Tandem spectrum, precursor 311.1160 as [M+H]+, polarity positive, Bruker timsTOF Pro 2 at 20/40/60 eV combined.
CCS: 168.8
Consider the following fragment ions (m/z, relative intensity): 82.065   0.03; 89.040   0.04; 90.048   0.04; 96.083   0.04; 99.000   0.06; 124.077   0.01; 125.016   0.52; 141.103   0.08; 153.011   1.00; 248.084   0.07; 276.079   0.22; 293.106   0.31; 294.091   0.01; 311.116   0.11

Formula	C15H19ClN2O3
Smiles	Cc1ccc(Cl)cc1C(=O)N1CCCC(O)(CC(N)=O)C1
Name	2-[1-(5-chloro-2-methylbenzoyl)-3-hydroxypiperidin-3-yl]acetamide
